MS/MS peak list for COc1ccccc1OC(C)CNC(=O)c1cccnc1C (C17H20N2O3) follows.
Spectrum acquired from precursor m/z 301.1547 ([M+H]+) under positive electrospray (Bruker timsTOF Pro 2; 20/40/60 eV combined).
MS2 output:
peak_mz, RelativeIntensity (%)
65.0386, 2
80.0495, 3
92.0497, 27
93.0574, 32
106.0654, 2
107.0732, 12
118.0655, 5
120.0448, 35
120.0813, 31
121.0887, 30
134.0967, 6
135.0929, 9
136.0634, 2
145.0763, 3
147.0557, 2
149.1078, 5
163.0872, 41
177.1027, 20
301.1553, 100
Collision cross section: 169.2
